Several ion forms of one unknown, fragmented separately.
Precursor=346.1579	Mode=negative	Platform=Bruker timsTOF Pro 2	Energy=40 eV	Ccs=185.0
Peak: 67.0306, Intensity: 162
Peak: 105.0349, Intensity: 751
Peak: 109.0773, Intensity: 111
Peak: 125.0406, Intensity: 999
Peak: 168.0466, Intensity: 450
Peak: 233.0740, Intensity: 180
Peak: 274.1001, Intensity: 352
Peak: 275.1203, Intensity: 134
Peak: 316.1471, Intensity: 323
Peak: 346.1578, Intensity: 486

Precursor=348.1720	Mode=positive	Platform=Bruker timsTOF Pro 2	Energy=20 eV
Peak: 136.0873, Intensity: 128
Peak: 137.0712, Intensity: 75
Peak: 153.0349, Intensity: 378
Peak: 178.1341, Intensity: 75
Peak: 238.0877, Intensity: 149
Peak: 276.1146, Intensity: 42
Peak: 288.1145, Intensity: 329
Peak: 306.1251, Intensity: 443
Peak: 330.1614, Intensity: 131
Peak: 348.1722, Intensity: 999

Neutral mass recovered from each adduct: 347.1652 from 346.1579 as [M-H]-, 347.1647 from 348.1720 as [M+H]+.
FORMULA	C18H22FN3O3
FRAGMENTS	from the [M-H]- precursor, 316.1471 C17H19FN3O2-, 274.1001 C14H13FN3O2-, 168.0466 C8H7FNO2-, 125.0406 C7H6FO-, 105.0349 C7H5O-
SMILES	CC(C)n1nccc1C1OCCC1NC(=O)c1ccc(CO)c(F)c1
